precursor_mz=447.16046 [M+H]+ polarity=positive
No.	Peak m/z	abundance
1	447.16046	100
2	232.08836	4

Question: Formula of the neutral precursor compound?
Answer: C20H23FN6O3S
Question: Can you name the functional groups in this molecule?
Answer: methoxy; sulfonamide; benzene ring; pyrazole; pyrimidine; aryl fluoride
Question: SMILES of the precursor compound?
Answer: COc1ccc(-c2ncnc(N3CC(N(C)S(=O)(=O)c4c(C)n[nH]c4C)C3)c2F)cc1
Question: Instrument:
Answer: Orbitrap ID-X
Question: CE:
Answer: 20% (normalized)
